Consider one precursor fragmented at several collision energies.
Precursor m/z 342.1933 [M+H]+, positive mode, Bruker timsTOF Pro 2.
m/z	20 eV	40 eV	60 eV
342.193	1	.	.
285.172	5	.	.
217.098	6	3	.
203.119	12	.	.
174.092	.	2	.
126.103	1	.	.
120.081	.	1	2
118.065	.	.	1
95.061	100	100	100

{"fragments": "203.119 C12H15N2O+; 95.061 C5H7N2+", "formula": "C18H23N5O2", "smiles": "CC1CC(NC(=O)N(C)Cc2cnn(C)c2)C(=O)N1c1ccccc1"}
